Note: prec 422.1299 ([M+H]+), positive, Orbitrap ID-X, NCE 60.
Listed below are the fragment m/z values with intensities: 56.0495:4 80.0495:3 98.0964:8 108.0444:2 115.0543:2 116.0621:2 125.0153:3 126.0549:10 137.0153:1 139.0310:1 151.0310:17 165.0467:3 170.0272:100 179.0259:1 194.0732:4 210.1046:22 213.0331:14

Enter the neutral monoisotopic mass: 421.1227. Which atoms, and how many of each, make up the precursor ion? C20H25ClN3O3S+. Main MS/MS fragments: 210.1046 C12H17ClN+; 170.0272 C7H8NO2S+; 151.0310 C9H8Cl+. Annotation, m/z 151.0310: C9H8Cl+. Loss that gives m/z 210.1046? C8H8N2O3S. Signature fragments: 125.0153 = chlorobenzyl. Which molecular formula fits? C20H24ClN3O3S. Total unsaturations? 10. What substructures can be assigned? sulfone, urea, benzene ring, pyridine, piperidine, aryl chloride. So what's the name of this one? 4-(4-chlorophenyl)-N-[(3-methanesulfonylpyridin-2-yl)methyl]-4-methylpiperidine-1-carboxamide. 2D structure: CC1(c2ccc(Cl)cc2)CCN(C(=O)NCc2ncccc2S(C)(=O)=O)CC1.
